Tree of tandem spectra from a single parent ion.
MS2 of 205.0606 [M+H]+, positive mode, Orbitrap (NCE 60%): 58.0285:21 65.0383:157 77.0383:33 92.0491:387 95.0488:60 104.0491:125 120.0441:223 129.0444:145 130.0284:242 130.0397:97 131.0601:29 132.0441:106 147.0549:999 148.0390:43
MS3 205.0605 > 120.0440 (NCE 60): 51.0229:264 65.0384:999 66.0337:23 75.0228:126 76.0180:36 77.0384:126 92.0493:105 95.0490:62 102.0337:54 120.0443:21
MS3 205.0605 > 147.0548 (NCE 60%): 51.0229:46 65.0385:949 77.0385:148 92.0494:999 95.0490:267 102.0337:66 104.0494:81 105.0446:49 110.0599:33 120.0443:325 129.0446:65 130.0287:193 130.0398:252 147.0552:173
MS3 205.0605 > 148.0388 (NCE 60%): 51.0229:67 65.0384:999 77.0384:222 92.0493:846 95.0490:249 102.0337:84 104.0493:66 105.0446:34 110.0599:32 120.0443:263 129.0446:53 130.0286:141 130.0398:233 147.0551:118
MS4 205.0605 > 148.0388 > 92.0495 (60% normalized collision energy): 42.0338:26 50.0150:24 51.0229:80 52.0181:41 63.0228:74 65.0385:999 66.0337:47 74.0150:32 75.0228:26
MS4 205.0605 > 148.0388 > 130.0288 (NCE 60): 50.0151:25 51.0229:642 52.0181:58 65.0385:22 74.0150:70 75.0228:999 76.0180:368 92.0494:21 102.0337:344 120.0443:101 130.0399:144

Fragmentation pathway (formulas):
C10H9N2O3+ -(C2H2O2)-> C8H7N2O+
C10H9N2O3+ -(C2H3NO)-> C8H6NO2+ -(C2O2)-> C6H6N+
C10H9N2O3+ -(C2H3NO)-> C8H6NO2+ -(H2O)-> C8H4NO+
1. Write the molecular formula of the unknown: C10H8N2O3
2. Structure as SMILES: O=C(O)Cn1cnc2ccccc2c1=O
